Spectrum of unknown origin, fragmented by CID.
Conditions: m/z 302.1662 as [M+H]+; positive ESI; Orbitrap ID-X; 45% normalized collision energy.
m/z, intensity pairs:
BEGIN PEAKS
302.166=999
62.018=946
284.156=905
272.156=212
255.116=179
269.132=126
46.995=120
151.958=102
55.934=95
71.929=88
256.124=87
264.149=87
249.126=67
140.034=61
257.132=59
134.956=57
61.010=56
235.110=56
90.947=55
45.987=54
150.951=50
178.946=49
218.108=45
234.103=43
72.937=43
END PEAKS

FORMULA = C17H20FN3O
SMILES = Cc1ccc(C)c(Nc2ncnc(C3CCOCC3)c2F)c1
